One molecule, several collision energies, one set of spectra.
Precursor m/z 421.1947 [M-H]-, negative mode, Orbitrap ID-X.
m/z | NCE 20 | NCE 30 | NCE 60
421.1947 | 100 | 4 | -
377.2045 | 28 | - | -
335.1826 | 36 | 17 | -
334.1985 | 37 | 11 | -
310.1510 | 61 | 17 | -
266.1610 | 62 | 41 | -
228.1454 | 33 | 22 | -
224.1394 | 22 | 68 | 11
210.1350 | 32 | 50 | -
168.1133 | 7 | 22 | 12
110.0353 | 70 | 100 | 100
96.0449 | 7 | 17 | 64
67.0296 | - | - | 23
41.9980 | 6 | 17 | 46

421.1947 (C17H25N8O5-) rules the low-energy spectrum, and 110.0353 (C4H4N3O-) rules the high-energy one.
- Assign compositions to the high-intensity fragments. 377.2045 C16H25N8O3-, 335.1826 C15H23N6O3-, 334.1985 C15H24N7O2-, 310.1510 C13H20N5O4-, 266.1610 C12H20N5O2-, 228.1454 C9H18N5O2-, 224.1394 C11H18N3O2-, 168.1133 C8H14N3O-
- Deduce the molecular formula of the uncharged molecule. C17H26N8O5
- How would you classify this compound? Carboxylic acids and derivatives
- NP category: Carbohydrates / Nucleosides
- Structure, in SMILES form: C(CN(C)C(=N)N)C(N)CC(=O)NC1C=CC(n2ccc(N)nc2=O)OC1C(=O)O
- Name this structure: Blasticidin S
